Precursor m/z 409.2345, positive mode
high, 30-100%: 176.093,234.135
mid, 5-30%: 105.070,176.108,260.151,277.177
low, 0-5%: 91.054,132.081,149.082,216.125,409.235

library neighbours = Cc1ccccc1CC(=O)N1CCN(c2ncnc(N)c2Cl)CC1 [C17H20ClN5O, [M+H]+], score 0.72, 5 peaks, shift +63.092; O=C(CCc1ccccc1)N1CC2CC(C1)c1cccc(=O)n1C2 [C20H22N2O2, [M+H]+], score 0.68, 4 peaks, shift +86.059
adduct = [M+H]+
neutral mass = 408.2274
formula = C22H28N6O2
fragments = 277.177 C13H21N6O+, 260.151 C13H18N5O+, 234.135 C11H16N5O+, 216.125 C11H14N5+, 176.108 C11H14NO+, 176.093 C8H10N5+, 105.070 C8H9+
groups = amide; benzene ring; morpholine; pyrazole; pyrimidine
smiles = CC1CN(c2ncnc3c2cnn3CCNC(=O)CCc2ccccc2)CC(C)O1
instrument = Orbitrap ID-X
collision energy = NCE 45
